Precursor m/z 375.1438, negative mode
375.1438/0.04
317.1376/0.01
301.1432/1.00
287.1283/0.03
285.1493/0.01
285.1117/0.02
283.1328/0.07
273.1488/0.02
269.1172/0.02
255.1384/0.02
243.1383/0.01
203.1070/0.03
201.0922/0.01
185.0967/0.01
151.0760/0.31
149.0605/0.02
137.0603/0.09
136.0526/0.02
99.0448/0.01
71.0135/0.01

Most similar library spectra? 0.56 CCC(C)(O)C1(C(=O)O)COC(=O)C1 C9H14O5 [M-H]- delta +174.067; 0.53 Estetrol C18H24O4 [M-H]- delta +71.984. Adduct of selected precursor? [M-H]-. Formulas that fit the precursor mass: C13H27ClF2N4O2S (-0.1 ppm), C15H25ClN4O5 (-0.7 ppm), C22H18F2N4 (+3.0 ppm), C20H24O7 (-3.0 ppm), C13H24N6O5S (-4.8 ppm); 53 CHNOPSFCl formulas within 5 ppm. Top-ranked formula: C20H24O7. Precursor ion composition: C20H23O7-. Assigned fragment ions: 301.1432 C18H21O4-; 151.0760 C9H11O2-; 137.0603 C8H9O2-. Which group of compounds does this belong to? Terpene lactones. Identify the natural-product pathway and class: Terpenoids > Triterpenoids. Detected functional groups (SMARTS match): lactone, ketone, alcohol. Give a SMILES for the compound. C=C1C(O)C2(O)OCC34C(CC5C(C)=CC(=O)C(O)C5(C)C23)OC(=O)CC14. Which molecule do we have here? Ailanthone. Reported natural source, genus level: Ailanthus. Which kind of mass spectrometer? Orbitrap ID-X. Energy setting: 30% (normalized).
